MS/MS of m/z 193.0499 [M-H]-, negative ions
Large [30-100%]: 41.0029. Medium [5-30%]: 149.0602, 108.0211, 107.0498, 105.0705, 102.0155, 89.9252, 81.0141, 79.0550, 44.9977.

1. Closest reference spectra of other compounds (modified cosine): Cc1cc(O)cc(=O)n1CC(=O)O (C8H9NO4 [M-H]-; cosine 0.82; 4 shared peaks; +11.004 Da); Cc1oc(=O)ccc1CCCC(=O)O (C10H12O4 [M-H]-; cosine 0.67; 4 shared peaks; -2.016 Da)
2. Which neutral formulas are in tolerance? C5H11ClN4O2 (+0.6 ppm), C8H12F2OS (-2.7 ppm), C11H11FS (+3.2 ppm), C10H10O4 (-3.8 ppm)
3. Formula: C10H10O4
4. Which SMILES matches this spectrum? O=C(O)C1COc2cc(O)ccc2C1
5. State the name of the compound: 7-hydroxychromane-3-carboxylic acid
6. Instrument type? Orbitrap ID-X
7. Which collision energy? 60% (normalized)
